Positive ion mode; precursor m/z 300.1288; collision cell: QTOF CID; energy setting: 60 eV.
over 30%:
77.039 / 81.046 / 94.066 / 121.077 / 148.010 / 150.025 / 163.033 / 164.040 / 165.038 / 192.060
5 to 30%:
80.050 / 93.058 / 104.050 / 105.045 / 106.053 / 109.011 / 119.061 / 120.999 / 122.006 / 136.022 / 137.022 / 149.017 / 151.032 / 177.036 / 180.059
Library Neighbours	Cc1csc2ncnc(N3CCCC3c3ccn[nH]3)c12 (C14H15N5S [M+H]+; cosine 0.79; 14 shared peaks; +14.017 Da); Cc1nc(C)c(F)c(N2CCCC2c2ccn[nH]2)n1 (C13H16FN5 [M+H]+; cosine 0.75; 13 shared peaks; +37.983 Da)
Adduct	[M+H]+
Formula	C15H17N5S
Smiles	CCc1cc2c(N3CCCC3c3ccn[nH]3)ncnc2s1
